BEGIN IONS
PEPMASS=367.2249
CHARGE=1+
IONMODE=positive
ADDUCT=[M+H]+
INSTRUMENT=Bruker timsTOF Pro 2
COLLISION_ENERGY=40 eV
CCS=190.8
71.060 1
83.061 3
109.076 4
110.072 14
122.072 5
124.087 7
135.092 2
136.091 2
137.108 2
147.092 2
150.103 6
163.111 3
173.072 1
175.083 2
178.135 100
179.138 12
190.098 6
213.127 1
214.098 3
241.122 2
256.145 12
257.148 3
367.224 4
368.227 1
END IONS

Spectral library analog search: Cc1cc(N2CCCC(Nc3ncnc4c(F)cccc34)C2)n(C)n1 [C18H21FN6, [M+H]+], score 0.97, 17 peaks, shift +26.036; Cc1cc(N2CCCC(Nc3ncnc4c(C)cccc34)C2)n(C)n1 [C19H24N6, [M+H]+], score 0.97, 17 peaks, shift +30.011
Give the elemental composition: C20H26N6O
Propose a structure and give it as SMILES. Cc1nc(NC2CCCN(c3cc(C)nn3C)C2)c2cc(OC)ccc2n1
Name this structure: N-[1-(1,3-dimethyl-1H-pyrazol-5-yl)piperidin-3-yl]-6-methoxy-2-methylquinazolin-4-amine
